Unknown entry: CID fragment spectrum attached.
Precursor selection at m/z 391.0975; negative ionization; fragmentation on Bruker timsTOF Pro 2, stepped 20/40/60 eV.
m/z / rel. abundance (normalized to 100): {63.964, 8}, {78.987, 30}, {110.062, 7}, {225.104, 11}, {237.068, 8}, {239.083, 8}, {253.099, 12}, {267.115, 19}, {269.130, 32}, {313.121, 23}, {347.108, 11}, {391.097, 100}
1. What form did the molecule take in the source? [M-H]-
2. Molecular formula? C18H20N2O6S
3. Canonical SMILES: Cc1oc(CNC(=O)c2ccc3c(c2)CC(C)N3S(C)(=O)=O)cc1C(=O)O
